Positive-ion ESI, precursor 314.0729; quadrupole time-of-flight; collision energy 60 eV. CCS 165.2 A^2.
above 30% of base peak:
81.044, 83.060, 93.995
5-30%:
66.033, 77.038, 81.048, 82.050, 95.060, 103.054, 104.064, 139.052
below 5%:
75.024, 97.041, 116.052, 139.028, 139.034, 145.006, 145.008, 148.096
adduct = [M+H]+
formula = C13H16ClN3O2S
smiles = CC(c1ccc(Cl)cc1)N(C)S(=O)(=O)c1cnn(C)c1
